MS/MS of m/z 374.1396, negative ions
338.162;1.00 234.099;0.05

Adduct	[M+Cl]-
Neutral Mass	339.1695
Candidate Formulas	C15H22FN5O3 (-1.4 ppm), C18H21N5O2 (+2.0 ppm), C17H26ClN3O2 (-3.4 ppm), C15H25ClF3N3 (+3.8 ppm), C14H29NO6S (-4.0 ppm); 17 CHNOPSFCl formulas within 5 ppm
Formula	C18H21N5O2
Fragments	338.162 C18H20N5O2-; 234.099 C10H12N5O2-
Smiles	CCOc1cccc(CNc2nn[nH]n2)c1OCc1ccc(C)cc1
Name	N-{3-ethoxy-2-[(4-methylbenzyl)oxy]benzyl}-2H-tetrazol-5-amine
Instrument	Orbitrap ID-X
Collision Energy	NCE 15
